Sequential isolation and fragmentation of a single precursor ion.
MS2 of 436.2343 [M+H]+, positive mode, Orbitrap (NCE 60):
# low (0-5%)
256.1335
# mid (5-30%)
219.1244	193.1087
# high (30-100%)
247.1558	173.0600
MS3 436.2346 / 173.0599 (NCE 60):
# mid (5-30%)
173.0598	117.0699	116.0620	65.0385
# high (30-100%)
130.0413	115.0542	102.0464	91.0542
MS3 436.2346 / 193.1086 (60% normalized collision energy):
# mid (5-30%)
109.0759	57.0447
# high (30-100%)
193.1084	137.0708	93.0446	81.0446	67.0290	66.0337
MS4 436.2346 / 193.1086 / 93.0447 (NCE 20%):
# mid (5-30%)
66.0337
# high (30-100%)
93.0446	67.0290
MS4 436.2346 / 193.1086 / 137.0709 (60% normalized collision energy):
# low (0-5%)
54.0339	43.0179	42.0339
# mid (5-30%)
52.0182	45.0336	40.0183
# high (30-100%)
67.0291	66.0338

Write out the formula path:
C24H30N5O3+, minus C13H21N5O gives C11H9O2+
C24H30N5O3+, minus C15H17NO2 gives C9H13N4O+, minus C2H4N2 gives C7H9N2O+
Suggest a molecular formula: C24H29N5O3. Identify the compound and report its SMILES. CCc1ccc2occ(C(=O)NC3CCCN(c4cc(N5CCOCC5)ncn4)C3)c2c1.
